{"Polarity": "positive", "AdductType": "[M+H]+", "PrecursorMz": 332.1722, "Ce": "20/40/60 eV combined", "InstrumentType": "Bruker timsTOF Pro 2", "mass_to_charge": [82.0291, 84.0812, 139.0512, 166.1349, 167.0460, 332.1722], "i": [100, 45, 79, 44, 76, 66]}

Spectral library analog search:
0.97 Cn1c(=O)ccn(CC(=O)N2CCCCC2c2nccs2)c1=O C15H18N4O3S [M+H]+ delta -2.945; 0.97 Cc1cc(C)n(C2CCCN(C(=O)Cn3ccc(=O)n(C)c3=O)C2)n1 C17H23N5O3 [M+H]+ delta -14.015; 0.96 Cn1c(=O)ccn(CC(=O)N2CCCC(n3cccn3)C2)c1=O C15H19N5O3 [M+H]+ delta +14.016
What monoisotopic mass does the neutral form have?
331.1644
Which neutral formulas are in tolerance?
C16H21N5O3 (+1.5 ppm), C13H22FN5O4 (-2.0 ppm), C13H28ClF2N3S (-3.4 ppm); 35 CHNOPSFCl formulas within 10 ppm
What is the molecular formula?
C16H21N5O3
Assign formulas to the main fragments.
167.0460 C7H7N2O3+, 166.1349 C9H16N3+, 139.0512 C6H7N2O2+, 84.0812 C5H10N+, 82.0291 C4H4NO+
What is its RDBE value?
9
What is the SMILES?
Cc1cnn(C2CCCN(C(=O)Cn3ccc(=O)n(C)c3=O)C2)c1
